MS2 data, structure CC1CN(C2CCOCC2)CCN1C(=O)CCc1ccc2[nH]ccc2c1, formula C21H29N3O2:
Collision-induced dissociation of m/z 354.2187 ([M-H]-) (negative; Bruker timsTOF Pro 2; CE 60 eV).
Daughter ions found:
129.0589 999 C9H7N-
142.0663 651 C10H8N-
116.0514 199 C8H6N-
142.0873 175
354.2163 140
185.1301 119 C9H17N2O2-
155.1185 102 C8H15N2O-
96.0819 63 C6H10N-
241.1350 56 C15H17N2O-
84.0449 52 C4H6NO-
141.1043 51 C7H13N2O-
82.0663 51 C5H8N-
